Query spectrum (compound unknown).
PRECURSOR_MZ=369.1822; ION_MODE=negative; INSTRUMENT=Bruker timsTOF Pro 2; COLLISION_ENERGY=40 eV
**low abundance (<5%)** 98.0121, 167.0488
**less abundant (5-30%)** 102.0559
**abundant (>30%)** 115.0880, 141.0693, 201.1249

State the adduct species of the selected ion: [M-H]-
Provide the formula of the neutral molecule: C21H26N2O4
Can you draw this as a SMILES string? CC(CNC(=O)C(NC(=O)Cc1ccc2ccccc2c1)C(C)C)C(=O)O
Putative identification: 2-methyl-3-{3-methyl-2-[2-(naphthalen-2-yl)acetamido]butanamido}propanoic acid
